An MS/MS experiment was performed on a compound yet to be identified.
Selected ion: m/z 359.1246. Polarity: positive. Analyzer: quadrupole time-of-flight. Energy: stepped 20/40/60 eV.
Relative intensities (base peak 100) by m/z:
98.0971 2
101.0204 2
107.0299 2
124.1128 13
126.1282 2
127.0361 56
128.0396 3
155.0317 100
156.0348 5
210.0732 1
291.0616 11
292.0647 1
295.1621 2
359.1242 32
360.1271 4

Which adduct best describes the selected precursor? [M+H]+. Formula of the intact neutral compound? C16H20F2N2O3S. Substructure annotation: amide; sulfonamide; benzene ring. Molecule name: N-cyclopentyl-1-[4-(difluoromethyl)benzoyl]azetidine-3-sulfonamide. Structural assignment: c1cc(C(=O)N2CC(S(=O)(=O)NC3CCCC3)C2)ccc1C(F)F.
